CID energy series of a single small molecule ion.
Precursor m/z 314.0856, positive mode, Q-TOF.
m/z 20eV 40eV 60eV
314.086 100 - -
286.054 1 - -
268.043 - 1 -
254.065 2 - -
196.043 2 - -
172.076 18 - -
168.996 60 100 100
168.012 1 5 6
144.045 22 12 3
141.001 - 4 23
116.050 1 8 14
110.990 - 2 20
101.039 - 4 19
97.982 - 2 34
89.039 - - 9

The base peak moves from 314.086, C17H16NO3S+, at the lowest energy to 168.996, C7H5O3S+, at the highest.
{"adduct": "[M+H]+", "formula": "C17H15NO3S", "smiles": "C#Cc1cccc(N(CC)C(=O)c2ccc(C(=O)OC)s2)c1"}
